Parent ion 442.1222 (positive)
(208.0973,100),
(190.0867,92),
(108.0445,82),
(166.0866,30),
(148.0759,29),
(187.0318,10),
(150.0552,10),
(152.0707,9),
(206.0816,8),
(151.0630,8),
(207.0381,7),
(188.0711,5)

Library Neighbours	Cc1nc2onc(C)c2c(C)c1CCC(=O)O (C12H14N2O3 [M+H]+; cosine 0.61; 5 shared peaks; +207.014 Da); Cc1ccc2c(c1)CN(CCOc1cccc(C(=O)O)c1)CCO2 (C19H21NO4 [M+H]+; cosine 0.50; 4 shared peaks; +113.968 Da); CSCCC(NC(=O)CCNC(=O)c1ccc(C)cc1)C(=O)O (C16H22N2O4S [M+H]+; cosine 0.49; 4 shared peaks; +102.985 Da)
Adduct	[M+H]+
Neutral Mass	441.1148
Candidate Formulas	C19H18F3N3O6 (+0.3 ppm), C19H22Cl2FN5O2 (+3.3 ppm), C12H24ClN9O3S2 (+3.9 ppm); 137 CHNOPSFCl formulas within 5 ppm
Formula	C19H18F3N3O6
Fragments	208.0973 C11H14NO3+; 190.0867 C11H12NO2+; 108.0445 C6H6NO+
Class	Benzene and substituted derivatives / Anilides
Smiles	CC(=O)Nc1ccc(OCC(C)(O)C(=O)Nc2ccc([N+](=O)[O-])c(C(F)(F)F)c2)cc1
Name	Andarine
Instrument	Orbitrap ID-X
Collision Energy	30% (normalized)
